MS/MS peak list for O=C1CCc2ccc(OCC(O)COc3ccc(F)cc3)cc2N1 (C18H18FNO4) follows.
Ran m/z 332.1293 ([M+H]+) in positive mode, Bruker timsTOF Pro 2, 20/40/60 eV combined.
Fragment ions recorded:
95.0299 8; 122.0609 13; 125.0401 10; 134.0603 10; 135.0680 7;
146.0608 15; 147.0678 8; 151.0560 12; 163.0632 19; 164.0709 20;
174.0917 28; 176.0711 26; 190.0868 7; 202.0871 19; 204.1025 9;
332.1301 100
Ion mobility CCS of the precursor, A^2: 170.2
